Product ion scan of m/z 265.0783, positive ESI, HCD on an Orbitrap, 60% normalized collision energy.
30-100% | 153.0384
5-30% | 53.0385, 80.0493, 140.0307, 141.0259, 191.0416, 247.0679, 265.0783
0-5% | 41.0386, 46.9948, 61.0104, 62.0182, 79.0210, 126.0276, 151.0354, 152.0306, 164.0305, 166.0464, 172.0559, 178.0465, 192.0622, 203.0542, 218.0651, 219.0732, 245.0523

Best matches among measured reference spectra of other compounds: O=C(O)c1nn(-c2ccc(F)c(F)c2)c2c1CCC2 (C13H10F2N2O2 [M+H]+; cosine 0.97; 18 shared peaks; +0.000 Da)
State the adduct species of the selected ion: [M+H]+
Deduce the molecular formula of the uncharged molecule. C13H10F2N2O2
Interpreted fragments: 247.0679 C13H9F2N2O+, 219.0732 C12H9F2N2+, 203.0542 C12H7F2N+, 191.0416 C10H5F2N2+, 41.0386 C3H5+
Can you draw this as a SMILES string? O=C(O)c1nn(-c2cccc(F)c2F)c2c1CCC2
